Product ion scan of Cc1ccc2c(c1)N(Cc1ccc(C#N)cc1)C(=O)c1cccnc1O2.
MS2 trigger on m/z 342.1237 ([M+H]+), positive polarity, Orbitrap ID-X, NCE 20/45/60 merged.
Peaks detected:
89.0383 | 8.9 (C7H5+); 116.0493 | 89.3 (C8H6N+); 169.0758 | 2.8 (C11H9N2+);
184.0755 | 23.3 (C12H10NO+); 197.0707 | 10.5 (C12H9N2O+); 198.0786 | 27.4 (C12H10N2O+);
222.0915 | 2.2 (C15H12NO+); 225.0657 | 35.2 (C13H9N2O2+); 226.0738 | 33.5 (C13H10N2O2+);
342.1235 | 100.0 (C21H16N3O2+)
